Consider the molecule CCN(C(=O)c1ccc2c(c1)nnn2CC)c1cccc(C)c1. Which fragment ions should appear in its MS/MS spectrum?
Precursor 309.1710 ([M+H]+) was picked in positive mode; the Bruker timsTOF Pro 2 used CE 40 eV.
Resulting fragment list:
m/z 118.029: 100
m/z 146.035: 85 = C7H4N3O+
m/z 119.048: 82 = C8H7O+
m/z 134.061: 81 = C8H8NO+
m/z 281.140: 62 = C16H17N4O+
m/z 147.080: 52 = C10H11O+
m/z 136.113: 45 = C9H14N+
m/z 253.109: 31 = C14H13N4O+
m/z 174.067: 25 = C9H8N3O+
m/z 309.172: 24 = C18H21N4O+
m/z 106.066: 18 = C7H8N+
m/z 91.054: 16 = C7H7+
m/z 90.034: 13
m/z 145.051: 13
m/z 121.089: 13 = C8H11N+
m/z 108.081: 11 = C7H10N+
m/z 162.092: 10 = C10H12NO+
m/z 134.097: 9 = C9H12N+
m/z 207.092: 9
m/z 173.083: 8 = C9H9N4+
CCS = 176.6
